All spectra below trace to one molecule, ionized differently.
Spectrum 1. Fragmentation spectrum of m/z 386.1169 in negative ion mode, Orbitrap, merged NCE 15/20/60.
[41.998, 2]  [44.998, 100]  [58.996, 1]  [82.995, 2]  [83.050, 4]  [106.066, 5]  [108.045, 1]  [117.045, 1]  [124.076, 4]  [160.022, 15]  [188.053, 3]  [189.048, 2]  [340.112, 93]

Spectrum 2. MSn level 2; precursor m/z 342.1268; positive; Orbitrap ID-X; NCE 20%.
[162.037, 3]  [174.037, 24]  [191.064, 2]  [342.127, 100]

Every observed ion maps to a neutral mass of 341.1187 from 386.1169 as [M+HCOO]-, 341.1195 from 342.1268 as [M+H]+.
1. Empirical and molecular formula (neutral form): C18H19N3O2S
2. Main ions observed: from the [M+HCOO]- precursor, 340.112 C18H18N3O2S-, 160.022 C9H6NS-, 124.076 C7H10NO-, 106.066 C7H8N-
3. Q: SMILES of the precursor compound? Cc1noc(C)c1CCC(=O)NCc1cccnc1-c1cccs1
